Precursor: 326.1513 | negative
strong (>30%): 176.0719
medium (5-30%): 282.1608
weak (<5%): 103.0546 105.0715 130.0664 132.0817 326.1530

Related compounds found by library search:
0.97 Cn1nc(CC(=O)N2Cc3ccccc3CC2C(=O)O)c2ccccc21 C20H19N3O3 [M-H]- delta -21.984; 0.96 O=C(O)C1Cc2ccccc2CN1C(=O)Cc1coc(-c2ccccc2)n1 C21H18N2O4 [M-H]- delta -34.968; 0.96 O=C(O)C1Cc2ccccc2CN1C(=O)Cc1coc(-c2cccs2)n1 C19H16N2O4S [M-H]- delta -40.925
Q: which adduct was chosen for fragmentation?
[M-H]-
Provide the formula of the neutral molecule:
C18H21N3O3
Identify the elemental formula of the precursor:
C18H20N3O3-
Can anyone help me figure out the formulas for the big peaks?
282.1608 C17H20N3O-, 176.0719 C10H10NO2-, 105.0715 C8H9-
Anyone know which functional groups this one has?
carboxylic acid; amide; benzene ring; pyrazole
Proposed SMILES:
Cc1nn(C)c(C)c1CC(=O)N1Cc2ccccc2CC1C(=O)O
Proposed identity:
2-[2-(1,3,5-trimethyl-1H-pyrazol-4-yl)acetyl]-1,2,3,4-tetrahydroisoquinoline-3-carboxylic acid
Instrument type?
Bruker timsTOF Pro 2
Energy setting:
20/40/60 eV combined
CCS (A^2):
182.8
